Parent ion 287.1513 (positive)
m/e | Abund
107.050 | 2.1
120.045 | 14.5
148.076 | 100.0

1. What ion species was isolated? [M+H]+
2. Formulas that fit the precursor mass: C15H18N4O2 (+3.7 ppm), C7H23ClN8S (-5.1 ppm), C10H16F2N8 (-9.0 ppm); 23 CHNOPSFCl formulas within 10 ppm
3. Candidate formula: C15H18N4O2
4. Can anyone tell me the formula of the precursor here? C15H19N4O2+
5. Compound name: 2-(3,4-dihydro-2H-1,4-benzoxazin-4-yl)-N-(1,3-dimethyl-1H-pyrazol-5-yl)acetamide
6. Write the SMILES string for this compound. Cc1cc(NC(=O)CN2CCOc3ccccc32)n(C)n1
7. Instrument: Bruker timsTOF Pro 2
8. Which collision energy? 40 eV
9. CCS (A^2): 166.4
